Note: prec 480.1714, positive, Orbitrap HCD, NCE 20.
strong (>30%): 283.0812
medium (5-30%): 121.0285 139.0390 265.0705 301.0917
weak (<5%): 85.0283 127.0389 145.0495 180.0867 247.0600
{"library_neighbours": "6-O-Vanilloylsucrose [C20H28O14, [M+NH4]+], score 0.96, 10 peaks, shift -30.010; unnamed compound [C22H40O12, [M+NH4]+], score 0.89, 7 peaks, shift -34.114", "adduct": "[M+NH4]+", "formula": "C19H26O13", "fragments": "301.0917 C13H17O8+, 283.0812 C13H15O7+, 265.0705 C13H13O6+, 145.0495 C6H9O4+, 139.0390 C7H7O3+, 121.0285 C7H5O2+", "smiles": "O=C(OCC1OC(OC2(CO)OC(CO)C(O)C2O)C(O)C(O)C1O)c1ccc(O)cc1", "main_family": "Bignoniaceae"}
